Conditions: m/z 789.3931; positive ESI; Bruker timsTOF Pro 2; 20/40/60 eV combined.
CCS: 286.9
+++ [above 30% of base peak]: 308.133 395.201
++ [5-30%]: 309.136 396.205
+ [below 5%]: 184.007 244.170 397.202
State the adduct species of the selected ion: [2M+H]+
Computed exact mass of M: 394.1926
Formula: C20H30N2O4S
Product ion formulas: 308.133 C16H22NO3S+
Structure, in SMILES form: CCCCC(NS(=O)(=O)c1ccc(C(=O)N2CCOCC2)cc1)C1CCC1
